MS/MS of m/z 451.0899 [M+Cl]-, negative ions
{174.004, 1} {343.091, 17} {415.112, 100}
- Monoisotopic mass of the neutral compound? 416.1206
- Predicted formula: C21H21FN2O4S
- Which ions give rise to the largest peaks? 415.112 C21H20FN2O4S-
- What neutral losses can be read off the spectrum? ClH (hydrogen chloride) to 415.112
- Give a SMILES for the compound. O=C(O)CCn1c2c(c3ccccc31)CC(NS(=O)(=O)c1ccc(F)cc1)CC2
- Putative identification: Ramatroban
- Instrument: Orbitrap ID-X
- Energy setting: NCE 20
